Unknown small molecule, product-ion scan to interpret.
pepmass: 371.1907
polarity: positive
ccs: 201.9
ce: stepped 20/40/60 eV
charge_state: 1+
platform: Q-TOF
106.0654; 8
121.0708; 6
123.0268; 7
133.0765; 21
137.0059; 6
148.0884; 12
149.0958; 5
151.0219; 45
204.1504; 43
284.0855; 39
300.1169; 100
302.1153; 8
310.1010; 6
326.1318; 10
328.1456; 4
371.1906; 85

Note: [M+H]+ assumed; M = 371.1907 - 1.0073 = 370.1834 Da.
Formula: C20H26N4OS, +1.9 ppm, RDBE 10 (one of 63 candidates at 10 ppm).
Major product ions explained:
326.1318 C18H20N3OS+, loss of dimethylamine or ethylamine (C2H7N)
300.1169 C16H18N3OS+, loss of C4H9N
284.0855 C15H14N3OS+, loss of C5H13N
204.1504 C12H18N3+, loss of C8H9NOS
151.0219 C8H7OS+, loss of C12H20N4
148.0884 C8H10N3+, loss of C12H17NOS
133.0765 C8H9N2+, loss of C12H18N2OS
123.0268 C7H7S+, loss of C13H20N4O
106.0654 C7H8N+, loss of C13H19N3OS
Proposed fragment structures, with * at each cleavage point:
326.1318 *CCN(CC*)c1ccc(CNC(=O)c2ccc(SC)cc2)cn1
204.1504 *Cc1ccc(N2CCN(CC)CC2)nc1
151.0219 *C(=O)c1ccc(SC)cc1
123.0268 *c1ccc(SC)cc1
Result: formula C20H26N4OS, SMILES c1(C(=O)NCc2ccc(N3CCN(CC)CC3)nc2)ccc(SC)cc1
